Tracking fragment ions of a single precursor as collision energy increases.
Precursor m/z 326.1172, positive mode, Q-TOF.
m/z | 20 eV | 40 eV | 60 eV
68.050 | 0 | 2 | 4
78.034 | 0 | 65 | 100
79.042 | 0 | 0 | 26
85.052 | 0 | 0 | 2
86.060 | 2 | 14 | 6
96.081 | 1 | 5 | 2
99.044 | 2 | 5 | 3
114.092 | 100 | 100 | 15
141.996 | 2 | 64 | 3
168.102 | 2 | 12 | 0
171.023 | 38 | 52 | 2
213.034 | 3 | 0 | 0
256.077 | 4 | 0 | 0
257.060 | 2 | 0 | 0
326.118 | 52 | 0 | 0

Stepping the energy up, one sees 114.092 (C6H12NO+) lose its lead to 78.034 (C5H4N+).
Adduct	[M+H]+
Fragments	168.102 C9H14NO2+; 141.996 C5H4NO2S+; 114.092 C6H12NO+; 86.060 C4H8NO+; 79.042 C5H5N+; 78.034 C5H4N+
Formula	C14H19N3O4S
Smiles	O=C(CCNS(=O)(=O)c1cccnc1)N1CCOCC12CC2
Name	N-(3-{7-oxa-4-azaspiro[2.5]octan-4-yl}-3-oxopropyl)pyridine-3-sulfonamide
